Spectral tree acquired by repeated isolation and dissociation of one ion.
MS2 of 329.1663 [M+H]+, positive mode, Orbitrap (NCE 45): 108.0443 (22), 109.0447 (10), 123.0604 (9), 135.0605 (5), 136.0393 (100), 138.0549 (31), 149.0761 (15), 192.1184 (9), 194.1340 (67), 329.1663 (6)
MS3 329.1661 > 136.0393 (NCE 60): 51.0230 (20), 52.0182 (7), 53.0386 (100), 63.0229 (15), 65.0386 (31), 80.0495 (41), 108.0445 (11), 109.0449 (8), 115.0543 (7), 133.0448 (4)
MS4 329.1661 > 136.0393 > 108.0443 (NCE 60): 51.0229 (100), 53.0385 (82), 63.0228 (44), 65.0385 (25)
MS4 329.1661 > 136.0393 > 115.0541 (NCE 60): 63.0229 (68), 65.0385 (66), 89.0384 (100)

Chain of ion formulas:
C19H22FN2O2+ -(C12H16FN)-> C7H6NO2+ -(CO)-> C6H6NO+
{"formula": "C19H21FN2O2", "smiles": "c1(=O)cc(C)c(C(=O)N2CCCC(c3ccc(F)cc3)CC2)c[nH]1"}
